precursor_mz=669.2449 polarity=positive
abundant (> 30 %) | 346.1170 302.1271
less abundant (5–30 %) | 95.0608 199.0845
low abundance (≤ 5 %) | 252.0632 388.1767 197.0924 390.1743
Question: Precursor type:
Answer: [2M+Na]+
Question: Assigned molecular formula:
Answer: C18H17N3O3
Question: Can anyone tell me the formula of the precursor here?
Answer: C36H34N6NaO6+
Question: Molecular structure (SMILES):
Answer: Cn1cc(COC(=O)c2nc(-c3ccccc3)oc2C2CC2)cn1
Question: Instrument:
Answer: Bruker timsTOF Pro 2
Question: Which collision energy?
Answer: 40 eV
Question: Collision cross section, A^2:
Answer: 258.8
